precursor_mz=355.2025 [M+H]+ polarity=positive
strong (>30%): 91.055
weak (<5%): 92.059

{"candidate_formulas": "C21H26N2O3 (+2.5 ppm), C15H27N6O2P (+5.4 ppm), C10H26N8O6 (-6.5 ppm), C21H29ClF2 (+7.4 ppm), C11H30N8OS2 (-9.0 ppm); 43 CHNOPSFCl formulas within 10 ppm", "formula": "C21H26N2O3", "precursor_ion": "C21H27N2O3+", "fragments": "91.055 C7H7+", "diagnostic_ions": "91.055 = benzyl/tropylium", "smiles": "NC(=O)CC1(O)CCCN(Cc2ccc(OCc3ccccc3)cc2)C1", "instrument": "Bruker timsTOF Pro 2", "collision_energy": "40 eV", "ccs": "192.1"}
